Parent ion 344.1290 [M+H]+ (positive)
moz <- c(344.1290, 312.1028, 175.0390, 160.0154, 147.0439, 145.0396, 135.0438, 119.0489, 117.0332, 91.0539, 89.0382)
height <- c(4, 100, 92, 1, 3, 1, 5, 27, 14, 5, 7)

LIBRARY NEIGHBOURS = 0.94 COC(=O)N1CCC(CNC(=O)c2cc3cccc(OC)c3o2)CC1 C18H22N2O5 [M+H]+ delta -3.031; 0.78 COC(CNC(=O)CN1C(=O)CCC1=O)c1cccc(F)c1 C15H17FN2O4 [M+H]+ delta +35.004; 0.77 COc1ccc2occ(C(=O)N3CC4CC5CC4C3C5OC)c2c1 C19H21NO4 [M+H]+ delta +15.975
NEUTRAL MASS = 343.1220
FORMULA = C19H18FNO4
RDBE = 11
SMILES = COc1cccc2cc(C(=O)NCC(OC)c3cccc(F)c3)oc12
INSTRUMENT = Orbitrap ID-X
COLLISION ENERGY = NCE 15/20/60 merged
